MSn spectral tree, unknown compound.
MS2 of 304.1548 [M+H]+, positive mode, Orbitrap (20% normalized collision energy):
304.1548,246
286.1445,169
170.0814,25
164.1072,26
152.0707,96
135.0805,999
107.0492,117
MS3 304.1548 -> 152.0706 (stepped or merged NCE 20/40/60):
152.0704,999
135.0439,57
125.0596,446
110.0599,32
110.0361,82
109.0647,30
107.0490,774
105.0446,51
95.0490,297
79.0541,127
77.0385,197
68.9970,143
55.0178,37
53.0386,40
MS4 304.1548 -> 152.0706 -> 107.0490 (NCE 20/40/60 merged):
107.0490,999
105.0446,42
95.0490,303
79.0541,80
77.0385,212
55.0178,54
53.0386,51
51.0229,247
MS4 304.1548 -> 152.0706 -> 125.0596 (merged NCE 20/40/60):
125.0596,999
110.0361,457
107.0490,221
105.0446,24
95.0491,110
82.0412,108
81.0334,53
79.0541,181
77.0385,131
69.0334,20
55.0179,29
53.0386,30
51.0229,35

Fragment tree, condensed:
C17H22NO4+ -(C9H12O2)-> C8H10NO2+ -(CH3NO)-> C7H7O+
C17H22NO4+ -(C9H12O2)-> C8H10NO2+ -(CHN)-> C7H9O2+
Q: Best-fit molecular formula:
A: C17H21NO4
Q: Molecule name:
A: fenoterol
Q: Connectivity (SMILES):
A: CC(Cc1ccc(O)cc1)NCC(O)c1cc(O)cc(O)c1
